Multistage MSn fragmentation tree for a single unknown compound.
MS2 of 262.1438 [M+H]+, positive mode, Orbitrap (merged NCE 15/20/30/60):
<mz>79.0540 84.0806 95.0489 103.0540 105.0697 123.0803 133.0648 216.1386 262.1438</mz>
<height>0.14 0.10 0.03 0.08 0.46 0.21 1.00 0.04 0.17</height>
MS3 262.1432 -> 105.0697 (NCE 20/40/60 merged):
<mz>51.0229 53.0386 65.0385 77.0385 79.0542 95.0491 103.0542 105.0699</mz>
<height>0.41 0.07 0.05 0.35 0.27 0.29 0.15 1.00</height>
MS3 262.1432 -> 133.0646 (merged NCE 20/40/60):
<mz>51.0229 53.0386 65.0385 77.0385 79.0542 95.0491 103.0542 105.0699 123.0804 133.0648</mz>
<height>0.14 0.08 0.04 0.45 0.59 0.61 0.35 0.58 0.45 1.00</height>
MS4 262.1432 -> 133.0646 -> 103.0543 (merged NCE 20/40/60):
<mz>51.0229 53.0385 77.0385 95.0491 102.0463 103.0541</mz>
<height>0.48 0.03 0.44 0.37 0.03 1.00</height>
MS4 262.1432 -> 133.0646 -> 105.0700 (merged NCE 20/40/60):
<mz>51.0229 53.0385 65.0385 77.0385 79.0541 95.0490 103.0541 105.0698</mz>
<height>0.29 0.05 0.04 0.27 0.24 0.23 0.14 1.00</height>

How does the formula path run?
C15H20NO3+ -(C7H11NO3)-> C8H9+
C15H20NO3+ -(C6H11NO2)-> C9H9O+ -(CH2O)-> C8H7+
C15H20NO3+ -(C6H11NO2)-> C9H9O+ -(CO)-> C8H9+
Question: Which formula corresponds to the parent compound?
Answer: C15H19NO3
Question: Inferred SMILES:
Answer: Cc1cc(C)cc(C(=O)N2CCCCC2C(=O)O)c1
Question: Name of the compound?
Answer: 1-(3,5-DIMETHYLBENZOYL)PIPERIDINE-2-CARBOXYLIC ACID
